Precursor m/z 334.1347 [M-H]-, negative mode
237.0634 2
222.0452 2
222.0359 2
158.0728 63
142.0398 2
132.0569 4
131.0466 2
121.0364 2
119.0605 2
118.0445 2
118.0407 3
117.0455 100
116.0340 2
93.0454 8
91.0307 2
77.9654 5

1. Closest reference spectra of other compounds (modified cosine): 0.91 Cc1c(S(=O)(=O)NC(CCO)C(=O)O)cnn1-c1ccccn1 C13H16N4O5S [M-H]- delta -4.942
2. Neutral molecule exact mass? 335.1416
3. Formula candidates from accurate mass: C15H21N5O2S (+1.1 ppm), C12H22FN5O3S (-2.3 ppm), C12H23Cl2N7 (+8.3 ppm), C10H19F2N9S (-9.7 ppm); 46 CHNOPSFCl formulas within 10 ppm
4. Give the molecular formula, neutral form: C15H21N5O2S
5. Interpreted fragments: 158.0728 C9H8N3-; 77.9654 NO2S-
6. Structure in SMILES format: Cc1c(S(=O)(=O)NC2CCNC2(C)C)cnn1-c1ccccn1
7. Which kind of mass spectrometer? Bruker timsTOF Pro 2
8. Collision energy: 60 eV
9. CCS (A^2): 181.8
